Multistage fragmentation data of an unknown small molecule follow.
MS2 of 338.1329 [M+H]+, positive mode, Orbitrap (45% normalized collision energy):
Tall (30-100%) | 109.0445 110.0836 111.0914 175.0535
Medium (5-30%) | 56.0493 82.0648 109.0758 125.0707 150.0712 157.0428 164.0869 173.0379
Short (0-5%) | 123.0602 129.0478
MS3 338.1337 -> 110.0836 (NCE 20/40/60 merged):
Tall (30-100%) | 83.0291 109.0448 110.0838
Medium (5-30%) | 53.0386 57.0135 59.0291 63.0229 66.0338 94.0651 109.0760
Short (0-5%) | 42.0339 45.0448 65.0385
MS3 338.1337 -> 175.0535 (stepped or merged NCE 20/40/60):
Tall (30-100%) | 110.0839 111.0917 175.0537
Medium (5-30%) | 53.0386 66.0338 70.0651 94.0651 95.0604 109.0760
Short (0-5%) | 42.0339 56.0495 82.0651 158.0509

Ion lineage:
C16H21FN3O2S+ -(C10H11FNO2S)-> C6H10N2+
C16H21FN3O2S+ -(C10H10FN)-> C6H11N2O2S+
Elemental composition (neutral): C16H20FN3O2S
Putative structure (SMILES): Cc1nn(C)c(C)c1S(=O)(=O)N(Cc1ccccc1F)C1CC1
